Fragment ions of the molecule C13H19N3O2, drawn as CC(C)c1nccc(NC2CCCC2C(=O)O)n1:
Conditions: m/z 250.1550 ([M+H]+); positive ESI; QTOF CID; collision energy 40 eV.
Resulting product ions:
MZ,intensity
95.050,3
121.064,3
122.073,4
123.080,6
138.103,13
148.051,5
149.059,18
164.082,100
204.150,3
250.157,2
CCS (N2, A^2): 161.8
